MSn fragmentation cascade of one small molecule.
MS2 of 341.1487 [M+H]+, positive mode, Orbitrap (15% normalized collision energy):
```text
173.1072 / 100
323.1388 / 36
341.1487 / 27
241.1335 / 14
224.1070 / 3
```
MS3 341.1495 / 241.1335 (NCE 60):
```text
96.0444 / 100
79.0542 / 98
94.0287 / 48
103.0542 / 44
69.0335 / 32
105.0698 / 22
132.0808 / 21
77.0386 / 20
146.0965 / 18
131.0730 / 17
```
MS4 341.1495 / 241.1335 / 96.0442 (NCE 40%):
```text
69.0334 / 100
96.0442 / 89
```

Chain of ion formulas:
C19H21N2O4+, minus C4H4O3 gives C15H17N2O+, minus C10H11N gives C5H6NO+
FORMULA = C19H20N2O4
SMILES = CCc1ccc(C2CC(c3ccco3)=NN2C(=O)CCC(=O)O)cc1
